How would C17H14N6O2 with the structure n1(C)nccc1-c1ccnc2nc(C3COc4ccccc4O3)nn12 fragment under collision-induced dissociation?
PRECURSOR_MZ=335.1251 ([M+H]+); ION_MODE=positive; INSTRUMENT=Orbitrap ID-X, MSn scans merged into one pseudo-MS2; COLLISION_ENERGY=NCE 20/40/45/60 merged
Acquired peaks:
65.038 (2), 105.045 (8), 107.060 (14), 121.028 (10), 132.056 (5), 133.051 (5), 159.066 (17), 177.077 (16), 215.104 (26), 227.104 (100), 335.125 (42)
